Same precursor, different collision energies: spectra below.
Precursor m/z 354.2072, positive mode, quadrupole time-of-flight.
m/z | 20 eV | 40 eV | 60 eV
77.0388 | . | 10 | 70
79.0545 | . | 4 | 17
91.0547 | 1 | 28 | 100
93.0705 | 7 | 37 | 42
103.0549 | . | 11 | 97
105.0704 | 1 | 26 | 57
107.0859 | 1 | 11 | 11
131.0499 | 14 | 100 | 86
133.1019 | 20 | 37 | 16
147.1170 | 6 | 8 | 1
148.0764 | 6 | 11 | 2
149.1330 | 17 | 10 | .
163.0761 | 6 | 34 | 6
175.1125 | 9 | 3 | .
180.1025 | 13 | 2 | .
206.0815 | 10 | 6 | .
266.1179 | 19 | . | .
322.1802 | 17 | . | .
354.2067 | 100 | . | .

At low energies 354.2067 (C22H28NO3+) dominates the spectrum; 91.0547 (C7H7+) does so at high energies.
- Adduct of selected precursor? [M+H-H2O]+
- Empirical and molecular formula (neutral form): C22H29NO4
- What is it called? methyl 4-{2-[2-(3-hydroxyadamantan-1-yl)acetamido]ethyl}benzoate
- What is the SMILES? COC(=O)c1ccc(CCNC(=O)CC23CC4CC(CC(O)(C4)C2)C3)cc1
